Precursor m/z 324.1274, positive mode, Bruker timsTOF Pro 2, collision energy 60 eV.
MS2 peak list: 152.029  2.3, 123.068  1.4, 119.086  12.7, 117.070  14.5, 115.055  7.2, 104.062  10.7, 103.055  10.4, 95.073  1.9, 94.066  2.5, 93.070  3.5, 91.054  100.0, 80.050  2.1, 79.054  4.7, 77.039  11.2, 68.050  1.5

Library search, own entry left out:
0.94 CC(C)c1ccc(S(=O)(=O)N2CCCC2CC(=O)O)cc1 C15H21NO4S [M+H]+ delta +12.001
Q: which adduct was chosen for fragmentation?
[M+H]+
What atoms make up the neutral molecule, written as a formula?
C16H21NO4S
Elucidated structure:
CC(C)c1cccc(S(=O)(=O)N2C3CCC2C(C(=O)O)C3)c1
